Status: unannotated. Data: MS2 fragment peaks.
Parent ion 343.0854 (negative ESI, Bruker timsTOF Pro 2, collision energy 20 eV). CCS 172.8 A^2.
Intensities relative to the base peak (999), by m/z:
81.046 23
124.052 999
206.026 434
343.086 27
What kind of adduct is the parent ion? [M-H]-
Formula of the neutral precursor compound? C14H15F3N4OS
Can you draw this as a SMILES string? O=C(Cc1ccn[nH]1)N1CCCC(c2nc(C(F)(F)F)cs2)C1
